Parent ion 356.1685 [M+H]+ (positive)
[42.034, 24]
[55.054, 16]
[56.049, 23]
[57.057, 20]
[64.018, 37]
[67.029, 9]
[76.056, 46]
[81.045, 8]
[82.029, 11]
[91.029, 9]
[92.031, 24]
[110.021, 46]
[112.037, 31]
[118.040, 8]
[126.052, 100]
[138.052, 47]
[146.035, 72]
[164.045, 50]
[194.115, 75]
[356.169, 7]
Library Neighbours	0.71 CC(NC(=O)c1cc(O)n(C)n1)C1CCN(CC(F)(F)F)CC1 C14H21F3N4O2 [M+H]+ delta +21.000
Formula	C16H20F3N5O
Smiles	CC(NC(=O)c1cc2ncccn2n1)C1CCN(CC(F)(F)F)CC1
Instrument	Orbitrap ID-X, MSn scans merged into one pseudo-MS2
Collision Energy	NCE 20/30/40/45/60 merged
